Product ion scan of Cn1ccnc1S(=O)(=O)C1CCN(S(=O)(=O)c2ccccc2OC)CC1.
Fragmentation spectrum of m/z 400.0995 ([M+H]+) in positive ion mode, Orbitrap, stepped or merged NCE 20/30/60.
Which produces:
400.0994 (100) = C16H22N3O5S2+
254.0845 (50) = C12H16NO3S+
200.0374 (78) = C8H10NO3S+
189.0215 (52)
171.0110 (35) = C7H7O3S+
147.0221 (49) = C4H7N2O2S+
129.0116 (42) = C4H5N2OS+
123.0440 (21)
95.0602 (61)
95.0491 (32) = C6H7O+
83.0602 (18) = C4H7N2+
79.0541 (55) = C6H7+
